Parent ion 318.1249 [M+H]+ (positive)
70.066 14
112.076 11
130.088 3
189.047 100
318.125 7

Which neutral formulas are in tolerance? C16H16FN3O3 (+0.2 ppm), C9H21F2N5OS2 (+6.5 ppm), C16H16F5N (-8.4 ppm), C11H22F2NO5P (-8.6 ppm); 51 CHNOPSFCl formulas within 10 ppm
What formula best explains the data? C16H16FN3O3
Annotate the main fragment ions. 189.047 C10H6FN2O+; 130.088 C6H12NO2+; 112.076 C6H10NO+; 70.066 C4H8N+
Anyone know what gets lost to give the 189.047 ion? C6H11NO2
Putative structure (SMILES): CC(=O)N1CCC(OC(=O)c2c[nH]nc2-c2ccc(F)cc2)C1
Which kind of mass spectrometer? Bruker timsTOF Pro 2
Collision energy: 20 eV
Collision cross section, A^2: 167.4
